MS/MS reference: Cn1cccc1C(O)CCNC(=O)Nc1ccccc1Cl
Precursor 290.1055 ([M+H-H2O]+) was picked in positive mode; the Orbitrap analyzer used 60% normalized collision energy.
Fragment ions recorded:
42.0337	20	C2H4N+
56.0493	19	C3H6N+
79.0539	17	C6H7+
80.0491	6	C5H6N+
91.0540	2	C7H7+
93.0696	2	C7H9+
95.0488	4	C6H7O+
105.0570	3	C7H7N+
120.0805	100	C8H10N+
